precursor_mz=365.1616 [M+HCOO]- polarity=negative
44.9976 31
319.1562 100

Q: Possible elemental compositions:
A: C19H28S2 (+0.5 ppm), C19H20N4O (-1.0 ppm), C16H29FOS2 (-3.1 ppm), C16H26F2O2S (+3.9 ppm), C16H21FN4O2 (-4.6 ppm); 15 CHNOPSFCl formulas within 5 ppm
Q: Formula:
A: C19H20N4O
Q: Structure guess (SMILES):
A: O=C(Cn1ccc2ccccc21)NC1CCN(c2ccccn2)C1
Q: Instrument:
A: Orbitrap ID-X
Q: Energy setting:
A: 15% (normalized)
